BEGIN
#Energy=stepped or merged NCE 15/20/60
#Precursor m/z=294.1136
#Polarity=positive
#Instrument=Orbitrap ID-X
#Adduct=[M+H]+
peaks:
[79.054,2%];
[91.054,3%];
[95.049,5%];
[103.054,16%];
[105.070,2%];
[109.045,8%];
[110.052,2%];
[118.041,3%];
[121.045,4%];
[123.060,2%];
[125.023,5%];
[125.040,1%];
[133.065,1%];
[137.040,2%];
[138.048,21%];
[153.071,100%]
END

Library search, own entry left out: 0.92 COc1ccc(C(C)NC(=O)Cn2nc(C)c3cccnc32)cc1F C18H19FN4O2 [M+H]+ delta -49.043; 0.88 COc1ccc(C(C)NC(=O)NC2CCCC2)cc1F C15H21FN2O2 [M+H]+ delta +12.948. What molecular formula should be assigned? C15H16FNO4. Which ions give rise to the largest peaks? 153.071 C9H10FO+, 138.048 C8H7FO+, 103.054 C8H7+. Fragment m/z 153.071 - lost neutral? C6H7NO3. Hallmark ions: 109.045 = fluorobenzyl, 91.054 = benzyl/tropylium. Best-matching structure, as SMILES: COc1ccc(C(C)NCc2ccc(C(=O)O)o2)cc1F.
